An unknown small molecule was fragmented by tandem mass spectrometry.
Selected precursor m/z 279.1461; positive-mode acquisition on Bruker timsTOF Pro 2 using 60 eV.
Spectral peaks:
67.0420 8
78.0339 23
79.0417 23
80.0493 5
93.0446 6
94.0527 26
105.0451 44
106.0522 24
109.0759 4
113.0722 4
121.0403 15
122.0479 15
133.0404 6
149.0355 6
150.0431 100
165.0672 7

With [M+H]+ as the ion type, we get M = 279.1461 - 1.0073 = 278.1388.
A 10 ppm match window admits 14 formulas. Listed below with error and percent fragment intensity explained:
C13H18N4O3 +3.4 ppm, 92%
C11H15FN8 -5.6 ppm, 52%
C8H19ClN8O +6.4 ppm, 63%
C8H16F2N8O -9.7 ppm, 44%
Fragments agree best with C13H18N4O3, which has 7 rings plus double bonds and a +3.4 ppm error.
Here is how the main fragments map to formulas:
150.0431 C7H6N2O2+, loss of C6H13N2O
106.0522 C6H6N2+, loss of C7H13N2O3
105.0451 C6H5N2+, loss of C7H14N2O3
94.0527 C5H6N2+, loss of C8H13N2O3
78.0339 C5H4N+, loss of C8H15N3O3
Verdict: COc1ncc(C)cc1NC(=O)N1CCNC(=O)C1C (formula C13H18N4O3).
